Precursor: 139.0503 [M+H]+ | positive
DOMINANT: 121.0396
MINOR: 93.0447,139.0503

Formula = C6H6N2O2
Fragments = 121.0396 C6H5N2O+; 93.0447 C5H5N2+
Class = Azoles / Imidazoles
Name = urocanic acid
Smiles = O=C(O)C=Cc1cnc[nH]1
Reported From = Homo sapiens
Instrument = Orbitrap ID-X
Collision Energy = NCE 20
